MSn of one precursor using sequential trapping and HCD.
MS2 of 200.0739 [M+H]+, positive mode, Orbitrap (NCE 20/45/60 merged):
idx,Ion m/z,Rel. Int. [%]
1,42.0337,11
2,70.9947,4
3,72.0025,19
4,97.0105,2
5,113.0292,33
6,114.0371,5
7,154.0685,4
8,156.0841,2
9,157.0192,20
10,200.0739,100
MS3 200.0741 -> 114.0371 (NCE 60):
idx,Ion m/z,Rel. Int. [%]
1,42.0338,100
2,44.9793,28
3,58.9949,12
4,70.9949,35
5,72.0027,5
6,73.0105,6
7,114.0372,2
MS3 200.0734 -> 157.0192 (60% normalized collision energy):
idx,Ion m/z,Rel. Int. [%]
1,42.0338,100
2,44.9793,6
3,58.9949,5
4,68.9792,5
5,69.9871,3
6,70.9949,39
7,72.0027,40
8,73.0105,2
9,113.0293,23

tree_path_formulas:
C9H14NO2S+ -(C4H6O2)-> C5H8NS+
C9H14NO2S+ -(C3H7)-> C6H7NO2S+
formula	C9H13NO2S
smiles	Cc1nc(CC(C)C)c(C(=O)O)s1
